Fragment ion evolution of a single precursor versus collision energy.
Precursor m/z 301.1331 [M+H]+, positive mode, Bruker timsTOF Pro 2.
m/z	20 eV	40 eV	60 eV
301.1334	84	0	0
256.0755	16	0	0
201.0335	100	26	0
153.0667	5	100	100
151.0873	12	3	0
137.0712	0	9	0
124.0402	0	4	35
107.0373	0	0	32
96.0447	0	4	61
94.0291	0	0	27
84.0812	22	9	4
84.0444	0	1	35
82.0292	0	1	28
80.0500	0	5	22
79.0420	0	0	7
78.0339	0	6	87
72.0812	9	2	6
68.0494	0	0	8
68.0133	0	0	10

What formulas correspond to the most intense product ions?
256.0755 C10H14N3O3S+, 201.0335 C7H9N2O3S+, 84.0812 C5H10N+, 80.0500 C5H6N+, 78.0339 C5H4N+
Which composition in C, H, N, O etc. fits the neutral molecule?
C12H20N4O3S
Resolved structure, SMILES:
CNC(=O)c1cc(S(=O)(=O)N2CC(N(C)C)C2)cn1C
